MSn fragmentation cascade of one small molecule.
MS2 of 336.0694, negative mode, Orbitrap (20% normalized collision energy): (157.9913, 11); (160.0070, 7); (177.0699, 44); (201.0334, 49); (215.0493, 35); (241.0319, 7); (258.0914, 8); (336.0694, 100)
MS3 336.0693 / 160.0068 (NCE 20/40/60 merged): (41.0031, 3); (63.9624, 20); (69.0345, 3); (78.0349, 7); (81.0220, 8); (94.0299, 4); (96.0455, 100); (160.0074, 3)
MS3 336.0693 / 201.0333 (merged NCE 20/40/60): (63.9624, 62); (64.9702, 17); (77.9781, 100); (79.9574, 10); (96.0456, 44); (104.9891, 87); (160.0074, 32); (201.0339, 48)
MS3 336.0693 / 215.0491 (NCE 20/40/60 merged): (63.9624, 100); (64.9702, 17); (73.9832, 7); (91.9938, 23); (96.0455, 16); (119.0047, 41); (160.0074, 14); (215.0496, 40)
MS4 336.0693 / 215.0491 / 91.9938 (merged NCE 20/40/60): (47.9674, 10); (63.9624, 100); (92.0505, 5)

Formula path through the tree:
C11H18N3O5S2-, minus C6H12N2O2S gives C5H6NO3S-
C11H18N3O5S2-, minus C4H9NO2S gives C7H9N2O3S-
C11H18N3O5S2-, minus C3H7NO2S gives C8H11N2O3S-, minus C6H7N2O gives C2H4O2S-
{"adduct": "[M-H]-", "formula": "C11H19N3O5S2", "smiles": "Cc1cc(CS(=O)(=O)N2CCN(S(C)(=O)=O)C(C)C2)on1"}
